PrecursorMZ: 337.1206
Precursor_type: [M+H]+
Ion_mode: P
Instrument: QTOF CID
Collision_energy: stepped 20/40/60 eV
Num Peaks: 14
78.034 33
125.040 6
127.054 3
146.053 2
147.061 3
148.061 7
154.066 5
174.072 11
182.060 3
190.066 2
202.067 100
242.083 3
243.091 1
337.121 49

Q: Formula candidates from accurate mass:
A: C17H13FN6O (-0.5 ppm), C16H17F5O2 (-4.6 ppm), C24H16O2 (-5.1 ppm); 77 CHNOPSFCl formulas within 10 ppm
Q: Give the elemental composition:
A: C17H13FN6O
Q: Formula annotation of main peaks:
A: 202.067 C12H9FNO+, 174.072 C11H9FN+, 148.061 C6H6N5+, 125.040 C7H6FO+, 78.034 C5H4N+
Q: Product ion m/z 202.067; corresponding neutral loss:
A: C5H5N5
Q: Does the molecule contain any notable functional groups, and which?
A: benzene ring, pyridine, imidazole, pyrimidine, aryl fluoride
Q: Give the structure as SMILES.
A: c1nc(NCc2ccc(Oc3cccnc3)c(F)c2)c2[nH]cnc2n1
